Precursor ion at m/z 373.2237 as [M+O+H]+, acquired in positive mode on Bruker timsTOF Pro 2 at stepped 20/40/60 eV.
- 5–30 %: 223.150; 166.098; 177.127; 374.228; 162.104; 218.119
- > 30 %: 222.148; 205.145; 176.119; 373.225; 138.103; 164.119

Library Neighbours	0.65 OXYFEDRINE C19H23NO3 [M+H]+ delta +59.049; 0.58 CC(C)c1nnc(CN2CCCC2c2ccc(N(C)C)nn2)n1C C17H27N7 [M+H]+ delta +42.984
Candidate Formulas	C20H28N4O2 (+0.8 ppm), C13H25FN10O (+5.1 ppm), C17H34F2O3S (+5.2 ppm); 33 CHNOPSFCl formulas within 10 ppm
Formula	C20H28N4O2
Groups	methoxy, tertiary amine, benzene ring, pyrrolidine, pyrimidine
Smiles	CCc1cc(NC2CCN(Cc3cc(OC)cc(OC)c3)C2)nc(C)n1
Name	N-{1-[(3,5-dimethoxyphenyl)methyl]pyrrolidin-3-yl}-6-ethyl-2-methylpyrimidin-4-amine
